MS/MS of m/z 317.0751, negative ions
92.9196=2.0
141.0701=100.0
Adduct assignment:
[M-H]-
Neutral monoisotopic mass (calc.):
318.0827
Formulas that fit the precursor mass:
C9H12F2N8OS (+0.3 ppm), C19H14N2OS (-1.0 ppm), C14H14F4N2S (+3.1 ppm), C10H14N4O8 (+3.8 ppm); 37 CHNOPSFCl formulas within 5 ppm
Which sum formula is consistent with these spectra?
C19H14N2OS
What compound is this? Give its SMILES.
O=C(Cc1cccc2ccccc12)Nc1ccc2scnc2c1
MS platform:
Orbitrap ID-X
CE:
NCE 60
